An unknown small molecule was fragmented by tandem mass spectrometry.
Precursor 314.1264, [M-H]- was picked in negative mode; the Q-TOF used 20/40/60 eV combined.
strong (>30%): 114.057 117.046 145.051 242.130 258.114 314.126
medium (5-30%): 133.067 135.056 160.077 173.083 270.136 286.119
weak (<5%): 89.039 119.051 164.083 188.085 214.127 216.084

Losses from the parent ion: CO2 (carbon dioxide) to 270.136. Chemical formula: C15H17N5O3. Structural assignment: CC(C(=O)N1CCC(C(=O)O)C1)n1nnc(-c2ccccc2)n1. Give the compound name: 1-[2-(5-phenyl-2H-1,2,3,4-tetrazol-2-yl)propanoyl]pyrrolidine-3-carboxylic acid.
